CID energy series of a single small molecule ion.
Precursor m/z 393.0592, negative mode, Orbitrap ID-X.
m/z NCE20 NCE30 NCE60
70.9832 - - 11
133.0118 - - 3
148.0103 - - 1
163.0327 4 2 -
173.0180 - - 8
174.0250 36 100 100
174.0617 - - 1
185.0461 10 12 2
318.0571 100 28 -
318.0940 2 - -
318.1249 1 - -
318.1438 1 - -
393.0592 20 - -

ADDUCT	[M-H]-
FRAGMENTS	174.0250 C9H6N2S-
FORMULA	C18H14N6OS2
SMILES	CSc1nnnn1-c1ccc(C(=O)Nc2nc(-c3ccccc3)cs2)cc1
